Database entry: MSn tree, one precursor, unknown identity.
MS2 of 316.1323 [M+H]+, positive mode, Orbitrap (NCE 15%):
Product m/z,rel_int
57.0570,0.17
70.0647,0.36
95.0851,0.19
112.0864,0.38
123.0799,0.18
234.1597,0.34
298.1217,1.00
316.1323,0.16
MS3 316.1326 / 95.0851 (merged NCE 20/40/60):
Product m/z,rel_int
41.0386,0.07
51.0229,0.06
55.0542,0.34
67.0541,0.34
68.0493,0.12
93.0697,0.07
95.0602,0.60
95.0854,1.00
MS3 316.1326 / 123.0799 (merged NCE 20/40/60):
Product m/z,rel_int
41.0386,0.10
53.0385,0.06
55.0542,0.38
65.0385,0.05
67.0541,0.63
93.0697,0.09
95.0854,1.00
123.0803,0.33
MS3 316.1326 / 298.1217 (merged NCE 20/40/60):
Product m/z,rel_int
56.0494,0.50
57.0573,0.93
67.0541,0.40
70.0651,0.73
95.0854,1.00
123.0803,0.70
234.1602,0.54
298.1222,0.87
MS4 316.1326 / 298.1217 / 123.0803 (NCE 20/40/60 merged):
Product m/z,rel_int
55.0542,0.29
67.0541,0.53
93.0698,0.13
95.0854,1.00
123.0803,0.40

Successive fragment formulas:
C13H22N3O4S+, minus C6H11N3O4S gives C7H11+
C13H22N3O4S+, minus H2O gives C13H20N3O3S+
1. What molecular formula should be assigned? C13H21N3O4S
2. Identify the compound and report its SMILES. CC1CCC(O)(c2nc(CS(=O)(=O)NC3CC3)no2)CC1
